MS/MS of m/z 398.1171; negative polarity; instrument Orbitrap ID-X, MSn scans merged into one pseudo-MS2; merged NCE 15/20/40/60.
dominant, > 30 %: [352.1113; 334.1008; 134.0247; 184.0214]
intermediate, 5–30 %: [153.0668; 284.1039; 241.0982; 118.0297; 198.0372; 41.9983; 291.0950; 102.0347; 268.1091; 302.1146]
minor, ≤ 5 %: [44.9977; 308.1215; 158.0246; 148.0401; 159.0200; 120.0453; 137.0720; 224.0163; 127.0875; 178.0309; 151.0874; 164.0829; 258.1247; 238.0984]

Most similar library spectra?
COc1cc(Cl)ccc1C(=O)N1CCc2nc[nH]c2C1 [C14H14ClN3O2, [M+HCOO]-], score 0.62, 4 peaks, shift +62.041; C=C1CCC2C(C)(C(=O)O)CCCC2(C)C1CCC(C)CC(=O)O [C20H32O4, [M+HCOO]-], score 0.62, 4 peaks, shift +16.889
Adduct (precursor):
[M+HCOO]-
Which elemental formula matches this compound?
C16H17F2N3O4
What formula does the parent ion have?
C17H18F2N3O6-
Annotate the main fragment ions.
352.1113 C16H16F2N3O4-, 334.1008 C16H14F2N3O3-, 184.0214 C8H4F2NO2-, 153.0668 C7H9N2O2-, 134.0247 C7H4NO2-
Which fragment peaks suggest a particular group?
41.9983 = cyanate
Compute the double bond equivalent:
9
Q: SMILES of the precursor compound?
NC(=O)C1(NC(=O)CN2C(=O)C(F)(F)Oc3ccccc32)CCCC1
